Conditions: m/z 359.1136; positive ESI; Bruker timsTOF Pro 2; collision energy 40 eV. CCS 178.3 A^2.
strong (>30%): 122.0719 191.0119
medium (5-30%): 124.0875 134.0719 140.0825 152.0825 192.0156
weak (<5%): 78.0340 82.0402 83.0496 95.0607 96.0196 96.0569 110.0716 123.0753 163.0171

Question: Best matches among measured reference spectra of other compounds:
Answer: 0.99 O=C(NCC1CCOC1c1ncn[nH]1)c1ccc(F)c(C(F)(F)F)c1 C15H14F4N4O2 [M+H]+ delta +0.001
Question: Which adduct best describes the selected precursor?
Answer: [M+H]+
Question: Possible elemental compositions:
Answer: C11H16FN8O3P (-1.1 ppm), C15H14F4N4O2 (+2.9 ppm), C10H21ClFN6O3P (-6.2 ppm), C13H22F3N2O2PS (-7.9 ppm), C12H23O10P (+9.6 ppm); 109 CHNOPSFCl formulas within 10 ppm
Question: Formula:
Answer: C15H14F4N4O2
Question: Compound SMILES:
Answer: O=C(NCC1CCOC1c1ncn[nH]1)c1cccc(C(F)(F)F)c1F
